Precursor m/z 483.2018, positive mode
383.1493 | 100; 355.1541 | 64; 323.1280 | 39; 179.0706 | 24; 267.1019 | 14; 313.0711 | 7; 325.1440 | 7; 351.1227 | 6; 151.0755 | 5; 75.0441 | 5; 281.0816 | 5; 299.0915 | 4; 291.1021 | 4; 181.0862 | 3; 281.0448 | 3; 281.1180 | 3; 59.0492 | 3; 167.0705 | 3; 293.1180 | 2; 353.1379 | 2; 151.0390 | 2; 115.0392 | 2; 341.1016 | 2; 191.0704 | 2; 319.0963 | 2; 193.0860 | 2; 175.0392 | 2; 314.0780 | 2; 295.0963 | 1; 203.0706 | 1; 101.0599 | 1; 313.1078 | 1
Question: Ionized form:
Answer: [M+H]+
Question: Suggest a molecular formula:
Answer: C27H30O8
Question: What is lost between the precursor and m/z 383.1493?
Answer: C5H8O2
Question: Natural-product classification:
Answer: Shikimates and Phenylpropanoids / Lignans
Question: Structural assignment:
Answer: CC=C(C)C(=O)OC1c2cc3c(c4c2C2(CO4)C(=O)C(OC)=C(OC)C=C2CC(C)C1C)OCO3
Question: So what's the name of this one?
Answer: Heteroclitin D
Question: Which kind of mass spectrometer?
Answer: Orbitrap ID-X
Question: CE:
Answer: NCE 20
